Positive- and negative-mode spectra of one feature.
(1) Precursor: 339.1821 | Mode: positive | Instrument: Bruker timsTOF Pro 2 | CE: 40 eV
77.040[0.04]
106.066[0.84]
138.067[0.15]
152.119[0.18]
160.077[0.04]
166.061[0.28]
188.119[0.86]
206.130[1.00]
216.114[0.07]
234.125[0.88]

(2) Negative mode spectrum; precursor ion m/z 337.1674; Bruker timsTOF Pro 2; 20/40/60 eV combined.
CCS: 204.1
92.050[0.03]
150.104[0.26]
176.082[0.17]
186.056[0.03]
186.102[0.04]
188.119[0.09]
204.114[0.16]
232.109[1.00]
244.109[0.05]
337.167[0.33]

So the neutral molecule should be 338.1748 from 339.1821 as [M+H]+; 338.1747 from 337.1674 as [M-H]-.
{"formula": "C19H22N4O2", "fragments": "from the [M-H]- precursor, 232.109 C12H14N3O2-, 204.114 C11H14N3O-, 188.119 C11H14N3-, 176.082 C9H10N3O-, 150.104 C8H12N3-", "smiles": "O=C(Nc1cc(C2CCCC2)[nH]n1)C1CC(=O)N(c2ccccc2)C1"}
